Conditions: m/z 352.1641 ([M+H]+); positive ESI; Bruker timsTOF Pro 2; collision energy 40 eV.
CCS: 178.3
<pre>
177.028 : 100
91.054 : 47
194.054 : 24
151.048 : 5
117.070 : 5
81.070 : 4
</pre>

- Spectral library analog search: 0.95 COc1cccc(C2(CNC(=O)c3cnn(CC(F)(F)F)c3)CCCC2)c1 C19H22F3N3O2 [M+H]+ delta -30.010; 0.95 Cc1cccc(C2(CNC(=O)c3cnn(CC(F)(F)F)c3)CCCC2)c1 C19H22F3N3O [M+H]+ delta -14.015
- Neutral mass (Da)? 351.1558
- Possible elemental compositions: C18H20F3N3O (+2.8 ppm), C17H31Cl2NS (+4.0 ppm), C15H24F3N3OS (-6.8 ppm), C11H17F4N9 (+7.2 ppm); 51 CHNOPSFCl formulas within 10 ppm
- Neutral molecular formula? C18H20F3N3O
- Structure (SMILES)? O=C(NCC1(c2ccccc2)CCCC1)c1cnn(CC(F)(F)F)c1
